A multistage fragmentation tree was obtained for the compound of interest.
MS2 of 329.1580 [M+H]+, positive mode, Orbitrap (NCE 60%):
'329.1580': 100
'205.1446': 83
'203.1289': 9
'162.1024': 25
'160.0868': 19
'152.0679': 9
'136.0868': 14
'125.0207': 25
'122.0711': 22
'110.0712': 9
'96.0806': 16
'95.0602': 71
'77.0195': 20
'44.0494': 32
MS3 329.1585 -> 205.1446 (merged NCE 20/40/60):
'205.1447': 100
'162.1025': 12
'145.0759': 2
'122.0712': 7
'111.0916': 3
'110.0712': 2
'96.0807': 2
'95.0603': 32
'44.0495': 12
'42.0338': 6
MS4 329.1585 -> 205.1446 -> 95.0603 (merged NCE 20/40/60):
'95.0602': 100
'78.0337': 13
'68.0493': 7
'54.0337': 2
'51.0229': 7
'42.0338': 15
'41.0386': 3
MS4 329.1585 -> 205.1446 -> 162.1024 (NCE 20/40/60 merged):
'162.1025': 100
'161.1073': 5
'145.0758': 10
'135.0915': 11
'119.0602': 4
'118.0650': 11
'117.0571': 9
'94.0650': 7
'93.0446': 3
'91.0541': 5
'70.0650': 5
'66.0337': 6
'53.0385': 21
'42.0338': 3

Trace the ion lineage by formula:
C15H20F3N4O+ -(C4H3F3O)-> C11H17N4+ -(C6H10N2)-> C5H7N2+
C15H20F3N4O+ -(C4H3F3O)-> C11H17N4+ -(C2H5N)-> C9H12N3+
Elemental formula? C15H19F3N4O. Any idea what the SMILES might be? Cc1cc(N2CC3CN(C(=O)CCC(F)(F)F)CC3C2)ncn1.
